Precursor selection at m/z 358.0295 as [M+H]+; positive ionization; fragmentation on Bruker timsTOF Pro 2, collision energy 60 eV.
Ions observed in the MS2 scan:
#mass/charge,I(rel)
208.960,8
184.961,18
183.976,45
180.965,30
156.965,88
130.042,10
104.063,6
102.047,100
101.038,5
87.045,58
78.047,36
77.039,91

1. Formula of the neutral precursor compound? C14H16BrNO5
2. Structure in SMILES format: O=C(O)CC(NC(=O)C1COCCO1)c1cccc(Br)c1
